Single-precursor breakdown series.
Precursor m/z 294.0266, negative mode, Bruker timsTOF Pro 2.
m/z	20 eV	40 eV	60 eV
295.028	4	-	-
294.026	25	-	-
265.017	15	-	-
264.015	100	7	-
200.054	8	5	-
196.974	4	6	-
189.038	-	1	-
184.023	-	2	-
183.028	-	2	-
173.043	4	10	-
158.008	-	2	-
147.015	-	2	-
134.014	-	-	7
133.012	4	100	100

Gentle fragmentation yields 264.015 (C12H10NO2S2-) as the main ion, while stronger fragmentation makes 133.012 (C8H5S-) the main ion.
- Name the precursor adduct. [M-H]-
- MolecularFormula: C13H13NO3S2
- Top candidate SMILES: O=S(=O)(NC1C2COCC21)c1csc2ccccc12
- Name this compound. N-[(1R,5S,6R)-3-oxabicyclo[3.1.0]hexan-6-yl]-1-benzothiophene-3-sulfonamide
